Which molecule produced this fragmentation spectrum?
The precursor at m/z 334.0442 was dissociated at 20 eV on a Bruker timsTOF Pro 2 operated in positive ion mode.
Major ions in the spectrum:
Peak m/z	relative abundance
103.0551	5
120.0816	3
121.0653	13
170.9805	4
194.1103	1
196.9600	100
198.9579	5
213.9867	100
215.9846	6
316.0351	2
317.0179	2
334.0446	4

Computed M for [M+H]+: 334.0442 - 1.0073 = 333.0369
Elemental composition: C16H16BrNO2, +1.4 ppm, RDBE 9.
What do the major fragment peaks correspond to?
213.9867 C8H9BrNO+, loss of C8H8O
196.9600 C8H6BrO+, loss of C8H11NO
170.9805 C7H8Br+, loss of C9H9NO2
121.0653 C8H9O+, loss of C8H8BrNO
120.0816 C8H10N+, loss of C8H7BrO2
103.0551 C8H7+, loss of C8H10BrNO2
What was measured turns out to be Cc1cccc(C(=O)NC(CO)c2ccccc2)c1Br, i.e. C16H16BrNO2.
